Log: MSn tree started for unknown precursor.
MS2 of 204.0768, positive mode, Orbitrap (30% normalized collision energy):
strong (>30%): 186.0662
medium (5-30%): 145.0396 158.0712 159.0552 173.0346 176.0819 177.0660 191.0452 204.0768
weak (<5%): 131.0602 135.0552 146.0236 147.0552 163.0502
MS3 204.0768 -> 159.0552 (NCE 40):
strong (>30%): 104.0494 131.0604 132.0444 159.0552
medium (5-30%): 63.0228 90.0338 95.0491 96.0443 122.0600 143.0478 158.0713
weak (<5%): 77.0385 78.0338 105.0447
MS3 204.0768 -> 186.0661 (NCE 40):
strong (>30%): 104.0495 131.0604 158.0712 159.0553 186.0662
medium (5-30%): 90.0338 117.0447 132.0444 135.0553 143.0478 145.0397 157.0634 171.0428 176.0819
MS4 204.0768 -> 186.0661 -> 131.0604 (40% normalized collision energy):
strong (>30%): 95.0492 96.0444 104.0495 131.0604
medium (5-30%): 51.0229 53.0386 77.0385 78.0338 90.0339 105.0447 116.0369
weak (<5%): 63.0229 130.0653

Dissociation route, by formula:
C10H10N3O2+ -(CH3NO)-> C9H7N2O+
C10H10N3O2+ -(H2O)-> C10H8N3O+ -(C2HNO)-> C8H7N2+
Ionized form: [M+H]+. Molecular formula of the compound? C10H9N3O2. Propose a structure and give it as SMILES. Cn1cc(-c2ncccc2C(=O)O)cn1.
